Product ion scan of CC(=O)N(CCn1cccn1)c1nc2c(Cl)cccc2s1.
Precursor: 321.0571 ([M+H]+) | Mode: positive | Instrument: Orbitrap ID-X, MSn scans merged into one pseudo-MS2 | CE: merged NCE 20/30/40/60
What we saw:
[211.0092,100] [C9H8ClN2S+]
[279.0465,61] [C12H12ClN4S+]
[253.0195,23] [C11H10ClN2OS+]
[183.9983,17]
[142.9716,13]
[169.9826,11] [C7H5ClNS+]
[148.0214,6]
[321.0568,5] [C14H14ClN4OS+]
